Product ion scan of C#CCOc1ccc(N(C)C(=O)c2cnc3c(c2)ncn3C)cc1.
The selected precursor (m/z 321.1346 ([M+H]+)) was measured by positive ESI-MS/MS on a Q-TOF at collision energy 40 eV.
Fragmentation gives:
- +++ [>30%]: 160.051
- ++ [5-30%]: 133.064 132.056
- + [<5%]: 173.083
CCS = 181.4
